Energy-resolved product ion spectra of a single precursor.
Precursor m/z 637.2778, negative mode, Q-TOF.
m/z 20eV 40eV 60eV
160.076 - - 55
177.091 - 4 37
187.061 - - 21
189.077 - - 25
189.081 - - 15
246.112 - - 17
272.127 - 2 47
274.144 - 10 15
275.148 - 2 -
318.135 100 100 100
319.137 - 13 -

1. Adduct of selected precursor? [2M-H]-
2. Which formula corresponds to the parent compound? C17H21NO5
3. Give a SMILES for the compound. O=C(O)C1CCCN1C(=O)c1ccc(OCC2CCCO2)cc1
4. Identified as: (2R)-1-{4-[(oxolan-2-yl)methoxy]benzoyl}pyrrolidine-2-carboxylic acid
